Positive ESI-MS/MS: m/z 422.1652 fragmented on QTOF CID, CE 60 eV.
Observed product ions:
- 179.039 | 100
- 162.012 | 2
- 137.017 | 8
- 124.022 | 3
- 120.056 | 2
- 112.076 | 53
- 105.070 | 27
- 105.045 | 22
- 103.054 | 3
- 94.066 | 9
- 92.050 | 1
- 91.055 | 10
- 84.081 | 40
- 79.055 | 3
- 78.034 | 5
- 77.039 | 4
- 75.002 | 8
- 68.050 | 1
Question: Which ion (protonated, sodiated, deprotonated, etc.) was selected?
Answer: [M+H]+
Question: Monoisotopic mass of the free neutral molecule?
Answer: 421.1572
Question: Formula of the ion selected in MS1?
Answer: C22H24N5O2S+
Question: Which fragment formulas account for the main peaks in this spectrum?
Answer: 179.039 C7H7N4S+; 112.076 C6H10NO+; 105.070 C8H9+; 105.045 C6H5N2+; 84.081 C5H10N+
Question: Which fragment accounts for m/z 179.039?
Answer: C7H7N4S+
Question: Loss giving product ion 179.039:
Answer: C15H17NO2
Question: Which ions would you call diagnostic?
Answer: 91.055 = benzyl/tropylium; 84.081 = tetrahydropyridinium (piperidine type); 77.039 = phenyl
Question: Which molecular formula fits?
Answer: C22H23N5O2S
Question: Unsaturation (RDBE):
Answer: 14
Question: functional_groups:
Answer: amide, benzene ring, pyridine, piperidine
Question: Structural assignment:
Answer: c1ccccc1CCC(=O)N1CCC(C(=O)Nc2nnc(-c3ccccn3)s2)CC1
